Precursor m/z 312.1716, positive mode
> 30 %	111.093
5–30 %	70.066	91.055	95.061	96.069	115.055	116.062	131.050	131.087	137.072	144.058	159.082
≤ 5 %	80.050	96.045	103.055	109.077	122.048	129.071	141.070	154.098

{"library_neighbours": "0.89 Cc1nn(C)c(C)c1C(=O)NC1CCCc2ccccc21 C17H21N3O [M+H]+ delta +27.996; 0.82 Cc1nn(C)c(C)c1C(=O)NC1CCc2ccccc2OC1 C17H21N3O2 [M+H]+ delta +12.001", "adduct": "[M+H]+", "candidate_formulas": "C13H24F3N3S (+0.1 ppm), C9H23FN7O2P (+2.7 ppm), C18H21N3O2 (+3.0 ppm), C14H27ClFNO3 (-6.5 ppm), C13H21F4N3O (+7.2 ppm); 26 CHNOPSFCl formulas within 10 ppm", "formula": "C18H21N3O2", "rdbe": "10", "smiles": "Cc1nn(C)c(C)c1C(=O)NC(C)c1oc2ccccc2c1C", "name": "1,3,5-trimethyl-N-[(1R)-1-(3-methyl-1-benzofuran-2-yl)ethyl]-1H-pyrazole-4-carboxamide", "instrument": "Bruker timsTOF Pro 2", "collision_energy": "60 eV", "ccs": "182.1"}
